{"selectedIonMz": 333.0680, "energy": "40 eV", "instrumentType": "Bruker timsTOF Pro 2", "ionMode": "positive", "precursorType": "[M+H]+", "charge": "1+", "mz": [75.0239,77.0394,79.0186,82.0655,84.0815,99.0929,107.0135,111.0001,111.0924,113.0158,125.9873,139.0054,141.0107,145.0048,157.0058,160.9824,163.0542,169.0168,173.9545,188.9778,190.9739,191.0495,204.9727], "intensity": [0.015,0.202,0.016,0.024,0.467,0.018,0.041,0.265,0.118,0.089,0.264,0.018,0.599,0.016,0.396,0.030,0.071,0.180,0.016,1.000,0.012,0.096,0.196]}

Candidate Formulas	C9H10F2N8O2S (-2.5 ppm), C13H17ClN2O4S (+2.9 ppm), C12H12N8S2 (-5.8 ppm), C13H10FN6O2P (+6.1 ppm), C13H20Cl2F2OS (+8.2 ppm); 103 CHNOPSFCl formulas within 10 ppm
Formula	C13H17ClN2O4S
Precursor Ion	C13H18ClN2O4S+
Diagnostic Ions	77.0394 = phenyl
Rdbe	6
Smiles	COc1ccc(S(=O)(=O)NC2CCCCNC2=O)cc1Cl
